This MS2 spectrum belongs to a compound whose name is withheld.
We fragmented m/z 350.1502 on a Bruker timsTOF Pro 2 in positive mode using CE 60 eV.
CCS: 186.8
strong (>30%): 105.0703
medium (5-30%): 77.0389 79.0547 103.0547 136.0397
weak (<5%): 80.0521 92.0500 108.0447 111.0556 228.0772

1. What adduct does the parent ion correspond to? [M+H]+
2. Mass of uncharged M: 349.1426
3. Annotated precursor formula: C20H20N3O3+
4. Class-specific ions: 77.0389 = phenyl
5. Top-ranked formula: C20H19N3O3
6. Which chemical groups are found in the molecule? amide; benzene ring; pyridine
7. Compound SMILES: Cc1ccc(Cn2cccc(NC(=O)c3c[nH]c(C)cc3=O)c2=O)cc1
